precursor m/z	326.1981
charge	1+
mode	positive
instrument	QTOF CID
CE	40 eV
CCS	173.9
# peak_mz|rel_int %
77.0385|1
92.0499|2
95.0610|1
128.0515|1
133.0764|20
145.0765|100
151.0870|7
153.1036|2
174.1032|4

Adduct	[M+H]+
Formula	C18H23N5O
Precursor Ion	C18H24N5O+
Groups	secondary amine, benzene ring, imidazole, pyrazole
Smiles	Cn1nccc1C1OCCC1CNCc1nc2ccccc2n1C
